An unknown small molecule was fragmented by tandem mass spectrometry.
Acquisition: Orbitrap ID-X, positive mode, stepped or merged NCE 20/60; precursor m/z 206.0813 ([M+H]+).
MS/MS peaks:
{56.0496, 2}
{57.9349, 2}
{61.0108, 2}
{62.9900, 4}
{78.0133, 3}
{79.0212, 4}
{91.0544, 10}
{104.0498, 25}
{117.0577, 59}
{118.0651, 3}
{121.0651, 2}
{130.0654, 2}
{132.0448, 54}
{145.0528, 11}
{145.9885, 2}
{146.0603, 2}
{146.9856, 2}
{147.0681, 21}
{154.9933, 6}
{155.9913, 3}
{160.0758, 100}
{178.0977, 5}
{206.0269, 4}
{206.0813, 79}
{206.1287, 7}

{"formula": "C11H11NO3", "smiles": "COc1ccc2c(ccn2CC(=O)O)c1"}
